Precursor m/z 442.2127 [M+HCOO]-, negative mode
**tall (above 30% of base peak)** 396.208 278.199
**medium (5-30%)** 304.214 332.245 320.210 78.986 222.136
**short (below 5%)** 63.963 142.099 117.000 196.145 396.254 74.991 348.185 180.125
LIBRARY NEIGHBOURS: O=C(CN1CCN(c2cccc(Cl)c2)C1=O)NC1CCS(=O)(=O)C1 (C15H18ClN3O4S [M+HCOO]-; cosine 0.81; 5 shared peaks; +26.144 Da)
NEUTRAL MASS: 397.2148
CANDIDATE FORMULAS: C18H31N5O3S (-0.7 ppm), C15H29F6N3O2 (-4.8 ppm), C18H28FN5O4 (+4.9 ppm), C13H31N7O5S (+9.5 ppm); 58 CHNOPSFCl formulas within 10 ppm
FORMULA: C18H31N5O3S
FRAGMENTS: 396.208 C18H30N5O3S-; 332.245 C18H30N5O-; 304.214 C16H26N5O-; 278.199 C14H24N5O-; 222.136 C10H16N5O-; 142.099 C6H12N3O-; 78.986 CH3O2S-; 63.963 O2S-
SMILES: CC(C)(C)n1cc(CN2CCN(CC(=O)NC3CCS(=O)(=O)C3)CC2)cn1
INSTRUMENT: Bruker timsTOF Pro 2
COLLISION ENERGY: 40 eV
CCS: 207.0
